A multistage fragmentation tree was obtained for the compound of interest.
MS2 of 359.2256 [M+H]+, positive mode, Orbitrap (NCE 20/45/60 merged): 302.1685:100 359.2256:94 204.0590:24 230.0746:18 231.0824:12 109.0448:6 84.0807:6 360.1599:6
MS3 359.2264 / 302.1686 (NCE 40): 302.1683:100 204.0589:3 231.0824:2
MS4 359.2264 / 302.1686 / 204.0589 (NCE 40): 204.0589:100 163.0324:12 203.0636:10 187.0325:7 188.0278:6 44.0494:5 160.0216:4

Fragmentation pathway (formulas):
C20H31N4S+, minus C3H7N gives C17H24N3S+, minus C7H14 gives C10H10N3S+
FORMULA: C20H30N4S
SMILES: CCC(C)(C)C1CCc2sc3ncnc(N4CCN(C)CC4)c3c2C1
NAME: 4-(4-methyl-1-piperazinyl)-6-tert-pentyl-5,6,7,8-tetrahydro[1]benzothieno[2,3-d]pyrimidine
